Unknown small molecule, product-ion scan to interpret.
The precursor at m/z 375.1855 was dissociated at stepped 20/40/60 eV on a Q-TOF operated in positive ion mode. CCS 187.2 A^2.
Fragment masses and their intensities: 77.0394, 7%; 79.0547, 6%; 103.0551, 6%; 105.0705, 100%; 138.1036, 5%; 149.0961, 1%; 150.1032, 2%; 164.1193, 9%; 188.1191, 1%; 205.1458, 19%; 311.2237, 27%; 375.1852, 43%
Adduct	[M+H]+
Neutral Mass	374.1776
Formula	C19H26N4O2S
Groups	aniline nitrogen; sulfonamide; benzene ring; piperazine; pyrimidine
Smiles	C1CN(S(=O)(=O)Cc2cccc(C)c2)CCN1c1nccc(C(C)C)n1
